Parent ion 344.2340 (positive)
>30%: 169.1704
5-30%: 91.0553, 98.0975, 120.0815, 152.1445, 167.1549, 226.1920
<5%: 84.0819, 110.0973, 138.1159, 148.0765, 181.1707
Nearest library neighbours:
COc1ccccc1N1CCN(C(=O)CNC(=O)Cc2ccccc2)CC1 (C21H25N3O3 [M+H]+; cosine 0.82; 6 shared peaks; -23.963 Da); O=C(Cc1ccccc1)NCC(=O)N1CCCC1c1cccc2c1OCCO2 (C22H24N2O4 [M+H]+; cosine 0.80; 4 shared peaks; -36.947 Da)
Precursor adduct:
[M+H]+
Formulas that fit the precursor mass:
C15H32F3N3S (-0.5 ppm), C20H29N3O2 (+2.2 ppm), C18H28F3N3 (+9.3 ppm); 21 CHNOPSFCl formulas within 10 ppm
Determine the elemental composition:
C20H29N3O2
Any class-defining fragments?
91.0553 = benzyl/tropylium
Report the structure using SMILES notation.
CCC1CN2CCCCC2CN1C(=O)CNC(=O)Cc1ccccc1
MS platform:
Bruker timsTOF Pro 2
Energy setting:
40 eV
Collision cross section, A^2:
182.8
